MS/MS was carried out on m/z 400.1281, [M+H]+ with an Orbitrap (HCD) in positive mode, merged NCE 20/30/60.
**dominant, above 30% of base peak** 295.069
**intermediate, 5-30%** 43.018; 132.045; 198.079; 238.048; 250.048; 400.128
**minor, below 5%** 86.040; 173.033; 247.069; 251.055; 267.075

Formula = C18H17F4N3O3
Precursor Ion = C18H18F4N3O3+
Smiles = NCc1cc(Oc2cccc(C(=O)N3CC(O)C(F)C3)c2)nc(C(F)(F)F)c1
